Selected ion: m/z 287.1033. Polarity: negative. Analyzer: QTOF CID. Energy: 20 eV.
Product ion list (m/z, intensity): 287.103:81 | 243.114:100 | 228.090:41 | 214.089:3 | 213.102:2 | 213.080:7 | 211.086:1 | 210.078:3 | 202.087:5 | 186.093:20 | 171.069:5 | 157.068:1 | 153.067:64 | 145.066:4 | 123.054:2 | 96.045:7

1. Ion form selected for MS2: [M-H]-
2. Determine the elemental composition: C15H16N2O4
3. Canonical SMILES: Cc1noc(C)c1C(=O)N(C)Cc1ccc(C(=O)O)cc1
